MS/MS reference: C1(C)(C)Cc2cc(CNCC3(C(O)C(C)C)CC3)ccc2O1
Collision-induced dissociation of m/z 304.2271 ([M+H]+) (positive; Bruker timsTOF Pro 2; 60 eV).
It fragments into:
      M/Z       int
  65.0391        47
  79.0546        43
  91.0546       999
 105.0704       133
 117.0703        28
 119.0497       580
 128.0623        94
 131.0500        29
 133.0654       105
 143.0863        80
 146.0728        33
 161.0968       333
CCS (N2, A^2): 181.5
